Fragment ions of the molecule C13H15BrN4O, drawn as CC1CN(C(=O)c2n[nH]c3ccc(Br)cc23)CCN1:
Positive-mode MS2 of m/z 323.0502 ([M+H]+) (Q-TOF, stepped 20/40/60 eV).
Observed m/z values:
m/e Relative
222.951 1000
323.051 660
265.993 572
221.967 276
116.037 207
167.945 181
194.956 106
166.950 84
280.009 82
143.049 65
306.025 65
101.108 51
305.039 20
CCS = 172.6
